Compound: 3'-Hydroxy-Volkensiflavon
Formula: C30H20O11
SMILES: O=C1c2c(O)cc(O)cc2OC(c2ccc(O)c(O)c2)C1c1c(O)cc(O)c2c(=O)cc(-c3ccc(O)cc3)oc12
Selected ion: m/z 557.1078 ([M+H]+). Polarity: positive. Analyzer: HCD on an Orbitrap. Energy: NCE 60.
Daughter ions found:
TALL: 403.081. MEDIUM: 137.023; 153.018; 241.050; 269.045; 375.086; 405.097. SHORT: 135.044.
